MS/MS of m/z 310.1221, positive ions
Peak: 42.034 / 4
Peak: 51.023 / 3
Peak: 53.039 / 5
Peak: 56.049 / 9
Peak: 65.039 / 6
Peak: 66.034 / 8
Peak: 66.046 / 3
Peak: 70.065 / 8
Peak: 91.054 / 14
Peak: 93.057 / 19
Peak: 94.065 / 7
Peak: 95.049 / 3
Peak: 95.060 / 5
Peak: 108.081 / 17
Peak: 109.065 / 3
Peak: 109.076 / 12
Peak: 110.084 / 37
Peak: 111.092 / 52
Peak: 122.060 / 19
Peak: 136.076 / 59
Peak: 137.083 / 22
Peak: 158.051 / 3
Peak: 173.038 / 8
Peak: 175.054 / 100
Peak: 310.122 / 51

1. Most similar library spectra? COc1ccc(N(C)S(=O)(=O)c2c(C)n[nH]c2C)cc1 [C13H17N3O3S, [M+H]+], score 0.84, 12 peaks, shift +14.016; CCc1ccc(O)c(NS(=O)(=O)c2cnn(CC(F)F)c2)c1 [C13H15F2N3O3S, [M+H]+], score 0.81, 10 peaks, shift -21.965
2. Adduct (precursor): [M+H]+
3. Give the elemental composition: C14H19N3O3S
4. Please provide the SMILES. CCc1ccc(O)c(NS(=O)(=O)c2c(C)nn(C)c2C)c1
5. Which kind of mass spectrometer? Orbitrap ID-X, MSn scans merged into one pseudo-MS2
6. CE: NCE 20/30/40/60 merged
